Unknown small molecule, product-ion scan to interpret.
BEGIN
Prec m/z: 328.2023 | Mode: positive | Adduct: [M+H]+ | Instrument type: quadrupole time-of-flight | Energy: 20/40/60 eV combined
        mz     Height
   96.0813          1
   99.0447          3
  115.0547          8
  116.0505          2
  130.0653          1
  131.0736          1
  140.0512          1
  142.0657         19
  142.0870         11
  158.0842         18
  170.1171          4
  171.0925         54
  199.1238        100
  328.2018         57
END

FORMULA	C19H25N3O2
GROUPS	carboxylic acid, tertiary amine, aniline nitrogen, benzene ring, pyridine, piperidine
SMILES	Cc1cc(NCCCN2CCC(C(=O)O)CC2)nc2ccccc12
